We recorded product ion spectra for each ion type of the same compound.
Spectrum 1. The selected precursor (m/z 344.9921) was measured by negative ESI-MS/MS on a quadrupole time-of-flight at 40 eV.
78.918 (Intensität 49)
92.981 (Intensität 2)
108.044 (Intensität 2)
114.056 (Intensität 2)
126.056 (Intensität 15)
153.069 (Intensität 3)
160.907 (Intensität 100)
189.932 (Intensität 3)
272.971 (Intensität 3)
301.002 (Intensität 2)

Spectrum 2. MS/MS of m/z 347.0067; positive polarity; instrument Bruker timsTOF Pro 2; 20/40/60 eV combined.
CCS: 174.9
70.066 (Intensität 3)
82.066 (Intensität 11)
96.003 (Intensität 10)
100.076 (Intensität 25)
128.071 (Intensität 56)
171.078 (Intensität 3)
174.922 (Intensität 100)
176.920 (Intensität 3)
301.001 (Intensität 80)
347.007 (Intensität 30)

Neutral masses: 345.9994 from 344.9921 as [M-H]-, 345.9994 from 347.0067 as [M+H]+.
- Neutral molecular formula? C12H15BrN2O3S
- Formula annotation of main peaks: from the [M+H]+ precursor, 301.001 C11H14BrN2OS+, 174.922 C5H4BrS+, 128.071 C6H10NO2+, 100.076 C5H10NO+, 82.066 C5H8N+
- Canonical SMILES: O=C(CN1CCCC1C(=O)O)NCc1cc(Br)cs1
